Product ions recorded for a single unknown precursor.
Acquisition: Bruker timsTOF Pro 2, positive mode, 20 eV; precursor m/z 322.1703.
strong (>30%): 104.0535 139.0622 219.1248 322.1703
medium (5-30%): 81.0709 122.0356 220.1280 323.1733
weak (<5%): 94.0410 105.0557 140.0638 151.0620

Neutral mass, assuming [M+H]+: 322.1703 - 1.0073 = 321.1630 Da.
10 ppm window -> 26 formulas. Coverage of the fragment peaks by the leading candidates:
C12H24FN5O2S -1.4 ppm, 93%
C15H23N5OS +2.2 ppm, 93%
C13H28N3O2PS -3.0 ppm, 90%
C10H23F4N5S +6.2 ppm, 87%
Result: C15H23N5OS (+2.2 ppm, RDBE 7). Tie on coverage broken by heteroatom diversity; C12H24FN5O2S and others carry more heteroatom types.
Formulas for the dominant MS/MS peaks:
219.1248 C11H15N4O+, loss of C4H9NS
139.0622 C5H7N4O+, loss of C10H17NS
122.0356 C5H4N3O+, loss of C10H20N2S
104.0535 C4H10NS+, loss of C11H14N4O
81.0709 C6H9+, loss of C9H15N5OS
Top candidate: 3-amino-N-{[1-(thiomorpholin-4-yl)cyclopentyl]methyl}pyrazine-2-carboxamide, C15H23N5OS, SMILES Nc1nccnc1C(=O)NCC1(N2CCSCC2)CCCC1
